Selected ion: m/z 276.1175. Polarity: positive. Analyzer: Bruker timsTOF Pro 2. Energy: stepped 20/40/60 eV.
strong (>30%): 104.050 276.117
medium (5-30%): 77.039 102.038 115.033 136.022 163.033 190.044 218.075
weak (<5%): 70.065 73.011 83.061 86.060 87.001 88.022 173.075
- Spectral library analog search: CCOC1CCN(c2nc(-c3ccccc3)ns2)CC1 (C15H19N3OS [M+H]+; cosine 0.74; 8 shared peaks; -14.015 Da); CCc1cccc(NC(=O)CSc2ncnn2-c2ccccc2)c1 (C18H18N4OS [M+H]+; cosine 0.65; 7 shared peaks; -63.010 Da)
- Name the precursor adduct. [M+H]+
- What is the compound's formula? C14H17N3OS
- Annotate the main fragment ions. 218.075 C11H12N3S+, 190.044 C9H8N3S+, 163.033 C8H7N2S+, 77.039 C6H5+
- Peaks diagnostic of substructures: 77.039 = phenyl
- Report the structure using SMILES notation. CC1CN(c2nc(-c3ccccc3)ns2)CCCO1
